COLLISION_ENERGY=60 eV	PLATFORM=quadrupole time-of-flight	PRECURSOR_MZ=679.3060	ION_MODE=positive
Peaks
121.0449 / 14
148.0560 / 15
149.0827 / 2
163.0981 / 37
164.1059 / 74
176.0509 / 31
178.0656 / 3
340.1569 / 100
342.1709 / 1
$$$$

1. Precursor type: [2M+H]+
2. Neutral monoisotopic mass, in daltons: 339.1495
3. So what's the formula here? C18H18FN5O
4. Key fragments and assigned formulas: 340.1569 C18H19FN5O+; 176.0509 C10H7FNO+; 163.0981 C8H11N4+; 148.0560 C9H7FN+
5. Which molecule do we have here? 4-({3-cyclopropyl-5H,6H,7H,8H-[1,2,4]triazolo[4,3-a]pyrazin-7-yl}methyl)-2-(4-fluorophenyl)-1,3-oxazole
6. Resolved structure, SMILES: Fc1ccc(-c2nc(CN3CCn4c(nnc4C4CC4)C3)co2)cc1
